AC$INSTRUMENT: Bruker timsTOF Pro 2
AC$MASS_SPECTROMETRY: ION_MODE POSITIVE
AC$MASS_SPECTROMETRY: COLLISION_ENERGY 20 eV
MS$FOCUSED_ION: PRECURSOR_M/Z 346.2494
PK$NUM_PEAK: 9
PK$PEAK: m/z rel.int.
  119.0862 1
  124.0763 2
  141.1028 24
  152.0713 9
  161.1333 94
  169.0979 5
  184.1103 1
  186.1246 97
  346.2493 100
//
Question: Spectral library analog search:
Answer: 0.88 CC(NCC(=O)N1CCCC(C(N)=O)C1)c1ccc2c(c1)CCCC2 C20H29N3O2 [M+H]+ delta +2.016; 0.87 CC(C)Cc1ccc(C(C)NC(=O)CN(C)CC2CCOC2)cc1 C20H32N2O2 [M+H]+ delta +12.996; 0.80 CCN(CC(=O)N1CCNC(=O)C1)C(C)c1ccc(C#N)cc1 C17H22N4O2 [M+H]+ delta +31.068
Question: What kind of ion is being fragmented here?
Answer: [M+H]+
Question: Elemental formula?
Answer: C20H31N3O2
Question: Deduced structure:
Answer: CC(C)Cc1ccc(C(C)NC(=O)CN2CCCC(C(N)=O)C2)cc1
